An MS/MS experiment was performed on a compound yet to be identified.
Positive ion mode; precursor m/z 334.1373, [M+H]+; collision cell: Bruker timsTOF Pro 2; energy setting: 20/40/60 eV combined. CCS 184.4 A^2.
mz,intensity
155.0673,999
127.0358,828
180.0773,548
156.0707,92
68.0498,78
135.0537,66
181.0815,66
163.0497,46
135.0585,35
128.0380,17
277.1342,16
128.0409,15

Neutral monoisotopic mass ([M+H]+): 334.1373 - 1.0073 = 333.1300 Da
Of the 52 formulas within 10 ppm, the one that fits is C17H17F2N3O2 (+3.4 ppm, RDBE 10).
Subformula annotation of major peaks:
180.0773 C8H10N3O2+, loss of C9H8F2
163.0497 C8H7N2O2+, loss of C9H11F2N
155.0673 C9H9F2+, loss of C8H9N3O2
135.0585 C9H8F+, loss of C8H10FN3O2
135.0537 C7H7N2O+, loss of C10H11F2NO
68.0498 C4H6N+, loss of C13H12F2N2O2
Fragment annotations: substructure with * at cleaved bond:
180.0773 *NC(=O)c1cc(=O)[nH]c(C2CC2)n1
163.0497 *C(=O)c1cc(=O)[nH]c(C2CC2)n1
155.0673 *C(C)(C)c1ccc(F)c(F)c1
135.0537 *c1cc(=O)[nH]c(C2CC2)n1
Correct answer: CC(C)(NC(=O)c1cc(=O)[nH]c(C2CC2)n1)c1ccc(F)c(F)c1 with formula C17H17F2N3O2
